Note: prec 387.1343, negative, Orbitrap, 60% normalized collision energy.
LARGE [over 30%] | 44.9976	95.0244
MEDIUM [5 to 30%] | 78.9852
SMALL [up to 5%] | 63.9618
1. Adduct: [M+HCOO]-
2. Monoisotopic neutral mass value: 342.1362
3. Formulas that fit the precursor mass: C14H22N4O4S (-0.2 ppm), C13H20FN6O2P (-2.5 ppm), C15H23FN4S2 (+3.7 ppm); 33 CHNOPSFCl formulas within 5 ppm
4. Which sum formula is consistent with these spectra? C14H22N4O4S
5. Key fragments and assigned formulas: 95.0244 C4H3N2O-, 78.9852 CH3O2S-
6. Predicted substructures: amide, sulfonamide, pyrimidine
7. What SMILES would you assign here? CN(CC(=O)NC1CCC(Oc2ncccn2)CC1)S(C)(=O)=O
